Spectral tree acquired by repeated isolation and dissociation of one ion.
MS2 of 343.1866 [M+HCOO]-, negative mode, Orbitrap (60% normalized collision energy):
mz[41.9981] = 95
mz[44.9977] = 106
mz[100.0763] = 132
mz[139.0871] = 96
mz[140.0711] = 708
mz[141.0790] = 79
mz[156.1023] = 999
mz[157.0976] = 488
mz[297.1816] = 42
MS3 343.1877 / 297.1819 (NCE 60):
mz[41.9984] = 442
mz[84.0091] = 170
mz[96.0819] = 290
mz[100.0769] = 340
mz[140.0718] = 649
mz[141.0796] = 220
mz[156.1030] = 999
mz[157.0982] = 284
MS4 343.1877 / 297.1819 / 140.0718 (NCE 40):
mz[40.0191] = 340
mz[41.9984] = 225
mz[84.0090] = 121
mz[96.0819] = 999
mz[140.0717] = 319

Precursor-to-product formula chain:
C16H27N2O6-, minus CH2O2 gives C15H25N2O4-, minus C8H15NO2 gives C7H10NO2-
Formula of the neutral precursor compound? C15H26N2O4
SMILES: CC(C)(C)C(=O)NCC(=O)N1CCC(CCC(=O)O)CC1
